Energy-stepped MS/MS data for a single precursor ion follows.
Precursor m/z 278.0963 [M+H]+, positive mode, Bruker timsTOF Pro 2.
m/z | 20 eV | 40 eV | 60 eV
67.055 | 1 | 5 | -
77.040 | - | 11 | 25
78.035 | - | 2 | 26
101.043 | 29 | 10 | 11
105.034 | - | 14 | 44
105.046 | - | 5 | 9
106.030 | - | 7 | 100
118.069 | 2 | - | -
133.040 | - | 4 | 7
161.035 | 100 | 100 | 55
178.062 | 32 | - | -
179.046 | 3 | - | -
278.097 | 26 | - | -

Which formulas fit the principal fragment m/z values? 178.062 C8H8N3O2+, 161.035 C8H5N2O2+, 101.043 C5H9S+, 78.035 C5H4N+
Neutral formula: C13H15N3O2S
Give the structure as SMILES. n1[nH]c(-c2ccco2)cc1C(=O)NC1CCSCC1
Molecule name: 5-(furan-2-yl)-N-(thian-4-yl)-1H-pyrazole-3-carboxamide
